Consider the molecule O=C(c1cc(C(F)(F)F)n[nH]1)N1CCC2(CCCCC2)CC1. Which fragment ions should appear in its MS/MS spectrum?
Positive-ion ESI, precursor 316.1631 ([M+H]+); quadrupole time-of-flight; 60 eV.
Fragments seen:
{"mz": [67.0548, 79.0549, 81.0704, 87.0044, 95.0856, 114.9994, 143.0056, 154.1593, 163.0119], "intensity": [2, 2, 3, 54, 2, 34, 43, 3, 100], "ann": ["C5H7+", "", "C6H9+", "", "C7H11+", "", "C5HF2N2O+", "C10H20N+", "C5H2F3N2O+"]}
CCS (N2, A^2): 172.8
